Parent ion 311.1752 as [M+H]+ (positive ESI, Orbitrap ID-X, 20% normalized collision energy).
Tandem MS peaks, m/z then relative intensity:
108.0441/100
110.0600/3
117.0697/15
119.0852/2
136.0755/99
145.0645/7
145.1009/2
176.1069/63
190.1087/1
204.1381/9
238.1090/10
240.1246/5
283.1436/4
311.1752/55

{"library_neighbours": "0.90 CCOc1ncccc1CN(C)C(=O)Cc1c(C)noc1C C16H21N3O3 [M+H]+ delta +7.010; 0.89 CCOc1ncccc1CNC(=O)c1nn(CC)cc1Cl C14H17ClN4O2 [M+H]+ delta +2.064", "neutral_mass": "310.1681", "formula": "C19H22N2O2", "smiles": "c1ccccc1C1(C(=O)N(C)Cc2cccnc2OCC)CC1", "name": "N-[(2-ETHOXYPYRIDIN-3-YL)METHYL]-N-METHYL-1-PHENYLCYCLOPROPANE-1-CARBOXAMIDE"}
